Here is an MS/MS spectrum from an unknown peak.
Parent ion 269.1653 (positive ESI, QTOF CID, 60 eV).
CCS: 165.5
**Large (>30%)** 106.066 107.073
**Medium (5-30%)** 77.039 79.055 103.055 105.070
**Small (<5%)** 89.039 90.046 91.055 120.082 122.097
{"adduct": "[M+H-2H2O]+", "formula": "C17H24N2O3", "smiles": "COC(=O)CN1CCC(NC2CCOc3ccccc32)CC1"}
